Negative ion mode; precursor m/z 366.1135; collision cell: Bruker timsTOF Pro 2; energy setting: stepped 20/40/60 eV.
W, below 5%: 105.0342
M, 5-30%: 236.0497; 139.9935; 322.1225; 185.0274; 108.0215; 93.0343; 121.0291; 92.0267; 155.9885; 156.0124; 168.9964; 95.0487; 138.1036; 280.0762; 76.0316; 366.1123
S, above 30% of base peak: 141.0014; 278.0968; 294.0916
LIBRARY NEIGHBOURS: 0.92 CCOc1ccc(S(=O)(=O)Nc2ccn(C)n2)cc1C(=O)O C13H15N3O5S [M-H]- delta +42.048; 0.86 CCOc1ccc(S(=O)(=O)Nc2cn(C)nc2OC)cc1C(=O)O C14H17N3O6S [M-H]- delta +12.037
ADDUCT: [M-H]-
CANDIDATE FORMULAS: C11H24F3N3O3S2 (-0.9 ppm), C16H21N3O5S (+1.6 ppm), C19H26ClNS2 (+3.4 ppm), C14H18ClF4N5 (+5.7 ppm), C15H24F2NO3PS (+6.9 ppm); 101 CHNOPSFCl formulas within 10 ppm
FORMULA: C16H21N3O5S
FRAGMENTS: 294.0916 C13H16N3O3S-; 278.0968 C13H16N3O2S-; 236.0497 C10H10N3O2S-; 141.0014 C6H5O2S-; 139.9935 C4H2N3OS-
SMILES: Cc1cc(NS(=O)(=O)c2ccc(OCC)c(C(=O)O)c2)nn1C(C)C
